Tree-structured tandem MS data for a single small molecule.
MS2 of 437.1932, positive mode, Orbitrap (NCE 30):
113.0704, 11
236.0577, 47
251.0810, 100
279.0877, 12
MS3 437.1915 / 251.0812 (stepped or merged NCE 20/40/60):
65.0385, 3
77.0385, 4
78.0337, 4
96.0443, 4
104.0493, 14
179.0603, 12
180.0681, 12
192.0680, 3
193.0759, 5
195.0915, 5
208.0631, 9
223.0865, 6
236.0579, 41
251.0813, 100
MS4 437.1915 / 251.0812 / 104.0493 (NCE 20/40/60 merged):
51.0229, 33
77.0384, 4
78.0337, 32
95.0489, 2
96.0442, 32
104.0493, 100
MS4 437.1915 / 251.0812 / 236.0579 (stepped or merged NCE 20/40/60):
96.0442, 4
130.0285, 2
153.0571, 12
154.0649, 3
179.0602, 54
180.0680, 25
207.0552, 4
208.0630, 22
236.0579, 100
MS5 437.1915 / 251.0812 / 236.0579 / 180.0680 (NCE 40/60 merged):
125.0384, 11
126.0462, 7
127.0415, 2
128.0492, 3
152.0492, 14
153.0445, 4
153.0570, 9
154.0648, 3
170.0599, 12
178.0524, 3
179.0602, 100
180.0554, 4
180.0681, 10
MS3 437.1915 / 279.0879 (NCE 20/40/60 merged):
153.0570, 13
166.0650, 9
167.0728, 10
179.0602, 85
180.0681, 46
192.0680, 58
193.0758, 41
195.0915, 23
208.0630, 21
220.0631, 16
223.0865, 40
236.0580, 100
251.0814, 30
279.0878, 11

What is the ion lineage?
C22H25N6O4+, minus C7H14N2O2 gives C15H11N4O2+
- Identify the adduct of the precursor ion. [M+H]+
- From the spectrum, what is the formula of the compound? C22H24N6O4
- Candidate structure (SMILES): CCOC(=O)N1CCN(C(=O)c2nnn(-c3ccccc3OC)c2-c2ccccn2)CC1
